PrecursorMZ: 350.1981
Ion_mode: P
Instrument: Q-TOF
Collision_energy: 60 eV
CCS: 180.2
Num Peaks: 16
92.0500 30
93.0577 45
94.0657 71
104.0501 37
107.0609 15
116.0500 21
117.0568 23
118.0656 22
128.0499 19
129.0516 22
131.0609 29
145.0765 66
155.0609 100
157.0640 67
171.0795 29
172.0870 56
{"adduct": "[M+H]+", "neutral_mass": "349.1903", "precursor_ion": "C20H24N5O+", "formula": "C20H23N5O", "rdbe": "12", "groups": "amide, aniline nitrogen, benzene ring, pyridine, pyrazole", "name": "3-[(1-methyl-1H-pyrazol-4-yl)amino]-N-(propan-2-yl)-N-[(pyridin-3-yl)methyl]benzamide", "smiles": "CC(C)N(Cc1cccnc1)C(=O)c1cccc(Nc2cnn(C)c2)c1"}
